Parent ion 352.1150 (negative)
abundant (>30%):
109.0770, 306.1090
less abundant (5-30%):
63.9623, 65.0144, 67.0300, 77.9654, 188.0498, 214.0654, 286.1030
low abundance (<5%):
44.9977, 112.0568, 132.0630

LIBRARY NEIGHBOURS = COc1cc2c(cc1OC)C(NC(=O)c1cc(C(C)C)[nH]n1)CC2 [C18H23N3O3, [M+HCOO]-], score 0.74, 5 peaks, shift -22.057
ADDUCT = [M+HCOO]-
NEUTRAL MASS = 307.1166
FORMULA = C12H19F2N3O2S
SMILES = CC(C)n1cc(S(=O)(=O)NC2CCC(F)(F)CC2)cn1
INSTRUMENT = Orbitrap ID-X, MSn scans merged into one pseudo-MS2
COLLISION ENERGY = merged NCE 15/20/40/60
